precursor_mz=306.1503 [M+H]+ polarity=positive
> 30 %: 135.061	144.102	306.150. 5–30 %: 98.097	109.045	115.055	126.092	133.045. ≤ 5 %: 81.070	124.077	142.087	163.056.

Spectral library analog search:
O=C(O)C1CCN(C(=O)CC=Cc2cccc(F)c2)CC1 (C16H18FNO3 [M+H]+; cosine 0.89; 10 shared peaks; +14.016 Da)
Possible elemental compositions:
C17H20FNO3 (+1.0 ppm), C7H18F3N7O3 (+2.3 ppm), C17H23NO2S (-6.3 ppm); 26 CHNOPSFCl formulas within 10 ppm
Formula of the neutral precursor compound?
C17H20FNO3
Note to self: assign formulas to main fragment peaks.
144.102 C7H14NO2+; 135.061 C9H8F+; 126.092 C7H12NO+
Candidate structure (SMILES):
CC1CN(C(=O)CC=Cc2ccc(F)cc2)CCC1C(=O)O
Compound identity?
1-[4-(4-fluorophenyl)but-3-enoyl]-3-methylpiperidine-4-carboxylic acid
Instrument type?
Bruker timsTOF Pro 2
Which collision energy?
20/40/60 eV combined
Collision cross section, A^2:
177.0
